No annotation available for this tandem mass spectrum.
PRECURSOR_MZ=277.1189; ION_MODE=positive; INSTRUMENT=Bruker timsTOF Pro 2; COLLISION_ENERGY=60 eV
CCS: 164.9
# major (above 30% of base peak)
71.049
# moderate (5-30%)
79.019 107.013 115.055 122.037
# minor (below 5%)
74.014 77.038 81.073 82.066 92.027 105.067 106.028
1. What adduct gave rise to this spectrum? [M+H]+
2. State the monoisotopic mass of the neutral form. 276.1110
3. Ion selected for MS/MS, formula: C14H17N2O4+
4. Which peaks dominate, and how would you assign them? 122.037 C7H6O2+; 92.027 C6H4O+; 77.038 C6H5+; 74.014 C6H2+; 71.049 C4H7O+
5. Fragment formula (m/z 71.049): C4H7O+
6. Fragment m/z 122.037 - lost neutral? C7H11N2O2
7. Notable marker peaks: 77.038 = phenyl
8. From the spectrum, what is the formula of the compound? C14H16N2O4
9. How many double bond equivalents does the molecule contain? 8
10. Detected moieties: methoxy, benzene ring
11. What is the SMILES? COc1cc(OC)cc(-c2noc(C3CCCO3)n2)c1
